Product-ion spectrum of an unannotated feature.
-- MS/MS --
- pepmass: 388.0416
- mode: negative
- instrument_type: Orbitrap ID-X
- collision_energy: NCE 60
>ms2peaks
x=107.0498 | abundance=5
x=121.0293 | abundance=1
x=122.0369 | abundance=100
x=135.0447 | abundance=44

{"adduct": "[M-H]-", "neutral_mass": "389.0489", "precursor_ion": "C19H15ClNO4S-", "fragments": "135.0447 C8H7O2-, 107.0498 C7H7O-", "formula": "C19H16ClNO4S", "rdbe": "12", "groups": "carboxylic acid; benzene ring; thiazole; aryl chloride", "smiles": "Cc1cc(OCc2nc(-c3ccccc3Cl)cs2)ccc1OCC(=O)O"}
